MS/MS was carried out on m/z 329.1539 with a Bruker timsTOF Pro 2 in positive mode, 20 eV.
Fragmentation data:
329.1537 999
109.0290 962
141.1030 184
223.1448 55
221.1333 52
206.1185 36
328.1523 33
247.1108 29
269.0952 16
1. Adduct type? [M+H]+
2. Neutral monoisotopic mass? 328.1457
3. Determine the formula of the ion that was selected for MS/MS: C15H25N2O4S+
4. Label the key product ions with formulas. 223.1448 C12H19N2O2+; 141.1030 C7H13N2O+; 109.0290 C6H5O2+
5. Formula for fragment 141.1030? C7H13N2O+
6. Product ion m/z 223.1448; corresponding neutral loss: C3H6O2S
7. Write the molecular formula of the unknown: C15H24N2O4S
8. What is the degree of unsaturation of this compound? 5
9. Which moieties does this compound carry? amide, sulfonamide, piperidine, furan
10. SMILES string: Cc1occc1C(=O)N1CCCC(CNS(=O)(=O)C(C)C)C1
